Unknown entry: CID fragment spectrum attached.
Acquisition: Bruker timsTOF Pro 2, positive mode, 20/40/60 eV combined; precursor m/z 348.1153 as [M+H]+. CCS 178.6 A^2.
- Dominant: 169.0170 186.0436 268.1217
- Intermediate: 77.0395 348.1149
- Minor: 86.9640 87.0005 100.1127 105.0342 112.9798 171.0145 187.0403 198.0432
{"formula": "C14H22ClN3O3S", "smiles": "CCC(CC)(CNC(=O)c1[nH]nc(C2CC2)c1Cl)S(C)(=O)=O"}
